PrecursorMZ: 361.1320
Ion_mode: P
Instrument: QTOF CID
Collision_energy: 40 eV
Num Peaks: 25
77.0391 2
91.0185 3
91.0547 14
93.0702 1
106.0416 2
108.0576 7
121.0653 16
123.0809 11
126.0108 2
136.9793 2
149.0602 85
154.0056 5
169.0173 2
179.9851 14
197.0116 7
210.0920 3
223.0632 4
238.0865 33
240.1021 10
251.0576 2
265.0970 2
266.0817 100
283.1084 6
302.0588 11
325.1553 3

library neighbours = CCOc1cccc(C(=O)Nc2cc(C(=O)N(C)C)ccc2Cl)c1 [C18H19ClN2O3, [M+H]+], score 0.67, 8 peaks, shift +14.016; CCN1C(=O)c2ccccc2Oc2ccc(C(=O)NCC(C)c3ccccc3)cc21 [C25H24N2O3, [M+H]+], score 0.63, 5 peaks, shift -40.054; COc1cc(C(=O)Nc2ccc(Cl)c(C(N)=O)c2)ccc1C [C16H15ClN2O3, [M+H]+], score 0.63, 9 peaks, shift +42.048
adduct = [M+H]+
neutral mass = 360.1241
formula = C19H21ClN2O3
groups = amide; methoxy; benzene ring; aryl chloride
smiles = COc1cc(C(=O)Nc2cc(C(=O)NC(C)C)ccc2Cl)ccc1C
